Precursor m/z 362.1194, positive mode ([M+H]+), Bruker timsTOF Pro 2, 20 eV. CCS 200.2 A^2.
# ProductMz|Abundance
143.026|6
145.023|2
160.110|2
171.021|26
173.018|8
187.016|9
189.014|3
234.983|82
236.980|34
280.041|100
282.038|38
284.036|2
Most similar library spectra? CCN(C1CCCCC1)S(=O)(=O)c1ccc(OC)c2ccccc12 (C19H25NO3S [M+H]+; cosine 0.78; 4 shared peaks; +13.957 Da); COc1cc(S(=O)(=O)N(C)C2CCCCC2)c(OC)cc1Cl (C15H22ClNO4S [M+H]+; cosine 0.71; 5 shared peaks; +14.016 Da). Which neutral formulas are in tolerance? C14H18ClF2N5O2 (+1.1 ppm), C16H24ClNO4S (+1.8 ppm), C22H19NO2S (-4.2 ppm), C25H15NO2 (+5.1 ppm), C16H21ClFNO5 (+8.0 ppm); 94 CHNOPSFCl formulas within 10 ppm. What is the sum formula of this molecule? C16H24ClNO4S. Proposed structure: CCN(C1CCCCC1)S(=O)(=O)c1cc(OC)c(Cl)cc1OC.
